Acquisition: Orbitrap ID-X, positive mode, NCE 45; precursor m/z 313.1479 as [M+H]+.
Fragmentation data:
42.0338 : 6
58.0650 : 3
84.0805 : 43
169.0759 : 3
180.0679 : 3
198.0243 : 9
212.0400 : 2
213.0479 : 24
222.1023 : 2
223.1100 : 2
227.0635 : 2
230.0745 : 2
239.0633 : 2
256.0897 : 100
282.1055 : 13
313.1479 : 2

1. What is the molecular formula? C17H20N4S
2. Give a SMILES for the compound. Cc1cc2c(s1)Nc1ccccc1N=C2N1CCN(C)CC1
3. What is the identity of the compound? olanzapine
